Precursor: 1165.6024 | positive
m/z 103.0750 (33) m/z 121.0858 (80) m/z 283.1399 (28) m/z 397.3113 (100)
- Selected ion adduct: [M+H]+
- Which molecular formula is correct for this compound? C56H92O25
- What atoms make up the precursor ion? C56H93O25+
- Main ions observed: 397.3113 C27H41O2+, 283.1399 C11H23O8+, 121.0858 C5H13O3+
- What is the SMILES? C12CC3OC4(CCC(C)CO4)C(C)C3C1(C)CCC1C2CC=C2CC(OCCC(COC3OC(CO)C(OC4OC(CO)C(O)C(O)C4O)C(O)C3O)COC3OC(CO)C(OC4OC(CO)C(O)C(O)C4O)C(O)C3O)CCC21C
- Name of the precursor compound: Glyco-diosgenin
- Which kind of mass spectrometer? Orbitrap ID-X
- CE: NCE 15
